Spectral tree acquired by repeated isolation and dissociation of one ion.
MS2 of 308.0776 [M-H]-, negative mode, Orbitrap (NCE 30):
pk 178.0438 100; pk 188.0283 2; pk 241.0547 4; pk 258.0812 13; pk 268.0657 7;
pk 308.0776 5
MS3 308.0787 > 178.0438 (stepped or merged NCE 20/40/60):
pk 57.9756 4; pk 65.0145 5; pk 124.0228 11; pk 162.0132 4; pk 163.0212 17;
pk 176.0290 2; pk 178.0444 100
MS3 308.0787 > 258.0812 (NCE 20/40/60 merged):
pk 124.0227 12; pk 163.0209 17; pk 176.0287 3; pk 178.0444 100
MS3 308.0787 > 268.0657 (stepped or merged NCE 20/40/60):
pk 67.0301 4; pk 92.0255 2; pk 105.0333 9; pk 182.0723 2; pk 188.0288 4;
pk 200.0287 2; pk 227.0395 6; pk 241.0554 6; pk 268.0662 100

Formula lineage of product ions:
C13H12F2N5S- -(C5H4F2N2)-> C8H8N3S-
C13H12F2N5S- -(CF2)-> C12H12N5S-
C13H12F2N5S- -(F2H2)-> C13H10N5S-
Question: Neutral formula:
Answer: C13H13F2N5S
Question: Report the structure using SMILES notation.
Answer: Cc1sc2ncnc(NCc3nccn3C(F)F)c2c1C
